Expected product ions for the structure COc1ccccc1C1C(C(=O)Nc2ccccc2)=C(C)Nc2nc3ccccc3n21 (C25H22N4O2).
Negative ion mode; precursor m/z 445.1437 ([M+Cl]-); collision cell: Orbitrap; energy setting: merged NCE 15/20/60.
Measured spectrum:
182.071 89
198.066 11
211.074 26
258.103 21
290.129 16
301.109 25
302.093 23
409.167 100
